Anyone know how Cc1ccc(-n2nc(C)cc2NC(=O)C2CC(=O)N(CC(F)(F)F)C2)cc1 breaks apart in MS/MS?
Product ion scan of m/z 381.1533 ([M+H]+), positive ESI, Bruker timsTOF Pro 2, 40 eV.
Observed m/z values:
381.1542:23[C18H20F3N4O2+] 282.1243:15[C16H16N3O2+] 270.1246:25[C15H16N3O2+] 242.1291:100[C14H16N3O+] 224.1186:4[C14H14N3+] 214.0979:7[C12H12N3O+] 200.1192:4 189.1132:12 188.1189:71 171.0927:11 166.0483:7[C6H7F3NO+] 147.0925:16 132.0689:5 120.0815:4 112.0377:6[C3H5F3N+] 107.0736:4
